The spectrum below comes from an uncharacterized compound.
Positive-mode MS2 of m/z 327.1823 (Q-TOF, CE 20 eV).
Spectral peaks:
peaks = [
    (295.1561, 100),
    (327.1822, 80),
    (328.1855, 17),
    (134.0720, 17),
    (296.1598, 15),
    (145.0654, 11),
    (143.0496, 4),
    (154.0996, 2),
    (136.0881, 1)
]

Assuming [M+H]+, what neutral mass results? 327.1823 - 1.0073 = 326.1750 Da.
Got 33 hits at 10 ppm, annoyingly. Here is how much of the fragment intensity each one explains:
C9H24FN8O2P +2.0 ppm, 90%
C18H22N4O2 +2.3 ppm, 90%
C18H30OS2 +3.7 ppm, 80%
C17H26O6 +6.4 ppm, 81%
C11H19FN10O +7.0 ppm, 89%
Parsimony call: C18H22N4O2 (+2.3 ppm, RDBE 10) beats C9H24FN8O2P, which covers the fragments equally but needs more heteroatom kinds.
Explaining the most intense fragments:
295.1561 C17H19N4O+, loss of methanol (CH4O)
145.0654 C10H9O+, loss of C8H14N4O
143.0496 C10H7O+, loss of C8H16N4O
134.0720 C7H8N3+, loss of C11H15NO2
Result: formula C18H22N4O2, SMILES COCc1nc2n(n1)CC(NC(=O)c1cccc3c1CCC3)CC2
